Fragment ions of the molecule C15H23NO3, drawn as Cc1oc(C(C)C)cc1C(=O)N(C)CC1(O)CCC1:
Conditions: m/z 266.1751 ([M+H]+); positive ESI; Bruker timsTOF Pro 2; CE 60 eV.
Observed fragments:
79.055:100[C6H7+] 81.070:90[C6H9+] 77.039:42[C6H5+] 151.076:28[C9H11O2+] 105.070:24[C8H9+] 109.066:15[C7H9O+] 91.055:13[C7H7+] 94.042:10 80.049:6[C5H6N+] 107.050:6[C7H7O+] 103.055:6[C8H7+] 108.057:5[C7H8O+] 109.028:4[C6H5O2+] 82.066:3[C5H8N+] 106.066:2[C7H8N+] 134.060:2[C8H8NO+] 115.055:2 204.103:2[C12H14NO2+]
